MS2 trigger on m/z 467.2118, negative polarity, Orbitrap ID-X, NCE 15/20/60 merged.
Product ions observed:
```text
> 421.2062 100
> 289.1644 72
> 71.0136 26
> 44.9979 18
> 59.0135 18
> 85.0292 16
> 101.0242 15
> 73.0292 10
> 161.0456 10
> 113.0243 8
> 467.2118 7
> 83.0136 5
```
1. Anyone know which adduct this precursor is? [M+HCOO]-
2. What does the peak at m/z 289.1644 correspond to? C14H25O6-
3. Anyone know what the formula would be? C19H34O10
4. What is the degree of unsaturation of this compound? 3
5. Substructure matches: alcohol; glycoside
6. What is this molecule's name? 1-Octen-3-yl primeveroside
7. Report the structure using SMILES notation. C=CC(CCCCC)OC1OC(COC2OCC(O)C(O)C2O)C(O)C(O)C1O
8. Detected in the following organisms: Sedum sarmentosum, Trifolium subterraneum, Trifolium resupinatum, Barleria strigosa and others
